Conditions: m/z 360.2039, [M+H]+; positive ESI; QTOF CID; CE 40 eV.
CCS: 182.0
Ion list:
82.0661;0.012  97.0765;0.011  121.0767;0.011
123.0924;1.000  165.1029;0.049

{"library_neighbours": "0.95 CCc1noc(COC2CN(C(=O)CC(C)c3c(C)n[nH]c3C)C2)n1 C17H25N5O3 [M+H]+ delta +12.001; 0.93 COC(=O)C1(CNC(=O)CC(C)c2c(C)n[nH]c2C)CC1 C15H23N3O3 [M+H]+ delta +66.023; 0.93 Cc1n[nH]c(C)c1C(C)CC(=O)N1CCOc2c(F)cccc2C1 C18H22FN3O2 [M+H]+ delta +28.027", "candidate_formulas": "C11H31ClN7O2P (+0.2 ppm), C12H31Cl2N7O (-0.3 ppm), C17H33Cl2F2N (+2.3 ppm), C18H25N5O3 (+2.5 ppm), C15H29ClF3N3O (+4.2 ppm); 39 CHNOPSFCl formulas within 10 ppm", "formula": "C18H25N5O3", "precursor_ion": "C18H26N5O3+", "fragments": "165.1029 C9H13N2O+, 123.0924 C7H11N2+", "name": "1-{3-[(3-cyclopropyl-1,2,4-oxadiazol-5-yl)methoxy]azetidin-1-yl}-3-(3,5-dimethyl-1H-pyrazol-4-yl)butan-1-one", "smiles": "Cc1n[nH]c(C)c1C(C)CC(=O)N1CC(OCc2nc(C3CC3)no2)C1"}
